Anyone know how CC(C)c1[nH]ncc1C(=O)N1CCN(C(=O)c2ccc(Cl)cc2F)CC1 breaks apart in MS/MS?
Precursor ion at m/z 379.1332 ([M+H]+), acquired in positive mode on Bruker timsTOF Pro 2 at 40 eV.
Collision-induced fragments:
92.050  23; 109.040  47 C5H5N2O+; 109.077  34; 119.062  56; 122.048  34; 137.072  999; 156.986  142 C7H3ClFO+
Collision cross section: 193.2
